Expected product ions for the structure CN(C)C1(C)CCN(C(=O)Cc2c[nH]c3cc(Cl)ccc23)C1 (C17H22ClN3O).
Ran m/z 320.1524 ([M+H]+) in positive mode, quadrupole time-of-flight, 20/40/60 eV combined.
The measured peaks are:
ABUNDANT: [320.1535; 275.0957; 164.0272; 84.0814]
LESS ABUNDANT: [129.0572; 128.0501]
LOW ABUNDANCE: [101.0387; 82.0657]
CCS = 167.2
